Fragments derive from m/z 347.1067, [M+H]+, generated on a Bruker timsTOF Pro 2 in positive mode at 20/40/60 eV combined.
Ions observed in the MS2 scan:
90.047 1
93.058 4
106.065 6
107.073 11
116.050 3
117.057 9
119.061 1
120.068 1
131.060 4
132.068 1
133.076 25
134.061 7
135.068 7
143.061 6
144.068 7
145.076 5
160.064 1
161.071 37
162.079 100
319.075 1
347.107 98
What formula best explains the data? C17H18N2O4S. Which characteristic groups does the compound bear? lactam; aniline nitrogen; sulfonamide; benzene ring. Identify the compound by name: 4-ethoxy-N-(2-oxo-1,2,3,4-tetrahydroquinolin-6-yl)benzene-1-sulfonamide. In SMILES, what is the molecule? CCOc1ccc(S(=O)(=O)Nc2ccc3c(c2)CCC(=O)N3)cc1.
